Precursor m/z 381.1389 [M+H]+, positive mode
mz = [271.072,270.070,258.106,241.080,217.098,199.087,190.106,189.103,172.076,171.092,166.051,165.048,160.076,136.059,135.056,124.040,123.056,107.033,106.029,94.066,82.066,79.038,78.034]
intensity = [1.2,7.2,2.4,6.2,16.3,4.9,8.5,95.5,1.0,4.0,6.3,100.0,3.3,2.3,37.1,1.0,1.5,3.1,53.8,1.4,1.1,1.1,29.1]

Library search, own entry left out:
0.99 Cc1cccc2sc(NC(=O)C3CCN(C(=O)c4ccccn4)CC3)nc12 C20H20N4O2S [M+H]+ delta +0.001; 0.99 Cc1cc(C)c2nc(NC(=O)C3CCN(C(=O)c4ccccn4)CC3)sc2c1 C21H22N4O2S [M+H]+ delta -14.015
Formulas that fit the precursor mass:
C20H20N4O2S (+2.4 ppm), C10H24ClF2N6O3P (+3.2 ppm), C9H26ClFN8OS2 (-7.2 ppm); 132 CHNOPSFCl formulas within 10 ppm
Top-ranked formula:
C20H20N4O2S
Annotated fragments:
189.103 C11H13N2O+, 165.048 C8H9N2S+, 106.029 C6H4NO+
Give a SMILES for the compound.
Cc1ccc2nc(NC(=O)C3CCN(C(=O)c4ccccn4)CC3)sc2c1
Instrument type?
Bruker timsTOF Pro 2
Which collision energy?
40 eV
Collision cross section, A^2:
185.7
